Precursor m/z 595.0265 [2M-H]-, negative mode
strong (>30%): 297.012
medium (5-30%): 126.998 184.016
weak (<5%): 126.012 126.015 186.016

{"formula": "C12H11ClN2O3S", "fragments": "184.016 C8H7ClNO2-; 126.998 C4H3N2OS-", "smiles": "O=C(COc1ccccc1Cl)NCc1csc(=O)[nH]1", "instrument": "Bruker timsTOF Pro 2", "collision_energy": "20/40/60 eV combined", "ccs": "221.0"}
